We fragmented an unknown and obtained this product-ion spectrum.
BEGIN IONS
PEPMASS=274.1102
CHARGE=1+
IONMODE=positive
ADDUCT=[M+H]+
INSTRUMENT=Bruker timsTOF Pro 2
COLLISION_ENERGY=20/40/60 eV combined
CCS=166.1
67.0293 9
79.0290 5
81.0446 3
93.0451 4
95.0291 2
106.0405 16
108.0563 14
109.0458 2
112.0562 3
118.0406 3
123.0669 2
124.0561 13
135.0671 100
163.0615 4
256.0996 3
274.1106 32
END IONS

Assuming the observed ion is [M+H]+, M is 274.1102 - 1.0073 = 273.1029 Da.
Formula: C13H12FN5O, +1.2 ppm, RDBE 10 (one of 24 candidates at 10 ppm).
The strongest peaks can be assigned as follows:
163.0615 C7H7N4O+, loss of C6H6FN
124.0561 C7H7FN+, loss of C6H6N4O
112.0562 C6H7FN+, loss of C7H6N4O
106.0405 C5H4N3+, loss of C8H9FN2O
93.0451 C5H5N2+, loss of C8H8FN3O
79.0290 C4H3N2+, loss of C9H10FN3O
Cleaved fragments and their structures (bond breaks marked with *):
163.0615 *C(=O)Cn1nc(C)c(C#N)c1N
112.0562 *Nc1ccc(F)cc1
106.0405 *c1c(C#N)c(C)nn1*
So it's Cc1nn(CC(=O)Nc2ccc(F)cc2)c(N)c1C#N, which fits C13H12FN5O.
